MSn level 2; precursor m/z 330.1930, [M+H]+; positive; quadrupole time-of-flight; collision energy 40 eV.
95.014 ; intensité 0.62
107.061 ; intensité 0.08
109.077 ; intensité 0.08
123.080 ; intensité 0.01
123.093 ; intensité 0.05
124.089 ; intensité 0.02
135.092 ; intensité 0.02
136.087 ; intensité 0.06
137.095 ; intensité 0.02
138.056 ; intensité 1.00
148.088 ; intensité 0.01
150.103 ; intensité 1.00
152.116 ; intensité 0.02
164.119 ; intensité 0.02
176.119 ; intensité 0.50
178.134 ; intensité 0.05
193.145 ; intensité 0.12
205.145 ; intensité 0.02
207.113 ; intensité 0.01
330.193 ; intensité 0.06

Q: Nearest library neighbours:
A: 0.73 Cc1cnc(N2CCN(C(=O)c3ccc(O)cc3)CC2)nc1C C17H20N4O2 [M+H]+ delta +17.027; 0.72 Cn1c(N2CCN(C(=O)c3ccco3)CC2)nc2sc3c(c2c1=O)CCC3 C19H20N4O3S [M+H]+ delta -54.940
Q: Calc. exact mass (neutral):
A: 329.1852
Q: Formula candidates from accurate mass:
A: C17H23N5O2 (+1.7 ppm), C13H28FNO7 (+2.3 ppm), C11H25F2N5O4 (-5.3 ppm), C17H28FNO2S (+9.9 ppm); 26 CHNOPSFCl formulas within 10 ppm
Q: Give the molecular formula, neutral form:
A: C17H23N5O2
Q: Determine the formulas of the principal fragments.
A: 193.145 C10H17N4+, 176.119 C10H14N3+, 150.103 C8H12N3+, 138.056 C7H8NO2+, 95.014 C5H3O2+
Q: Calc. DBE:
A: 9
Q: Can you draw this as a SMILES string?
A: Cc1cc(N2CCN(CCNC(=O)c3ccco3)CC2)nc(C)n1
